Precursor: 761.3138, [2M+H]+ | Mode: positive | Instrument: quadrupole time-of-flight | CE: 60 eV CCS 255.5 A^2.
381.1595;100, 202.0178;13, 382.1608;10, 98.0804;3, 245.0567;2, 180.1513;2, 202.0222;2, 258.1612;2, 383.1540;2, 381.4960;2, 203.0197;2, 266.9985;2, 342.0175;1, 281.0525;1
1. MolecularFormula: C17H24N4O4S
2. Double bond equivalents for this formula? 8
3. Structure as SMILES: CNS(=O)(=O)c1cc(C(=O)N2CCC(Cc3nccn3C)CC2)c(C)o1
